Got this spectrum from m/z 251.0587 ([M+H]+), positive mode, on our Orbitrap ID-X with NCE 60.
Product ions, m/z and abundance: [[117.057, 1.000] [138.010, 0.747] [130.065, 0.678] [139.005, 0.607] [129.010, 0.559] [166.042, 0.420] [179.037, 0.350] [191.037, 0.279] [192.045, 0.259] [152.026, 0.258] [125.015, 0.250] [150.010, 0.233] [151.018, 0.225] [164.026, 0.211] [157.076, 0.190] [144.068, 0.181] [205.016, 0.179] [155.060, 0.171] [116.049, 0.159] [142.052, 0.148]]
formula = C12H11ClN2O2
smiles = CCc1c(C(=O)O)cnn1-c1ccc(Cl)cc1
